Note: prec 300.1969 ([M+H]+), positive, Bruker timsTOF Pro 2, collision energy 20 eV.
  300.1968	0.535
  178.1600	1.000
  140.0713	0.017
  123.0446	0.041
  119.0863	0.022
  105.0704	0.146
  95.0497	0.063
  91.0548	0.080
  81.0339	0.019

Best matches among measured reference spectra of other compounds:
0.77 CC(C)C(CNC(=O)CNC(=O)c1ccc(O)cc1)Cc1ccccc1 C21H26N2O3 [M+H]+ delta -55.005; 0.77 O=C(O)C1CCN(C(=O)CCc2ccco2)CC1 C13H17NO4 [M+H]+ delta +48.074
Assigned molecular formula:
C19H25NO2
Which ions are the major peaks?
178.1600 C12H20N+; 105.0704 C8H9+; 91.0548 C7H7+
Candidate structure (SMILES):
CC(C)C(CNC(=O)CCc1ccoc1)Cc1ccccc1
